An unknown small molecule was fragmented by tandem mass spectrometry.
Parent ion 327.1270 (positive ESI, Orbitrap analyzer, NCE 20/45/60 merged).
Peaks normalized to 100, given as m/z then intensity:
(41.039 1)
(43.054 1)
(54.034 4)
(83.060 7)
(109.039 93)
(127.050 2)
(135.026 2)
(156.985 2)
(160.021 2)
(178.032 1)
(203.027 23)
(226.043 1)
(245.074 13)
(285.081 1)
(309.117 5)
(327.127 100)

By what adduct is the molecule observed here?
[M+H]+
exact_mass_neutral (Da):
326.1201
Elemental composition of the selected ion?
C17H19N4OS+
What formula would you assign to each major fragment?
309.117 C17H17N4S+, 245.074 C13H13N2OS+, 203.027 C10H7N2OS+, 109.039 C5H5N2O+, 83.060 C4H7N2+
Composition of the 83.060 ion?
C4H7N2+
Neutral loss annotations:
H2O (water) to 309.117
Predicted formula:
C17H18N4OS
What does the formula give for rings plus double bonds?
11
Predicted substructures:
amide, benzene ring, pyrazole, thiazole
Structure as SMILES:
c1cc(-c2csc(NC(=O)c3ccnn3C)n2)ccc1C(C)C
